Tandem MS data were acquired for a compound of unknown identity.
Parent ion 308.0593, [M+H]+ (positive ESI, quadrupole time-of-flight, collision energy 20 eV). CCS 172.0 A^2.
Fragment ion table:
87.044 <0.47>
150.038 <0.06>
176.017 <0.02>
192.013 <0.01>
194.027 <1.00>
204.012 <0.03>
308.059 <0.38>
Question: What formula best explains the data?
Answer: C14H13NO5S
Question: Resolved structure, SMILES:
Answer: O=C(O)c1cc2cc(NC(=O)C3COCCO3)ccc2s1
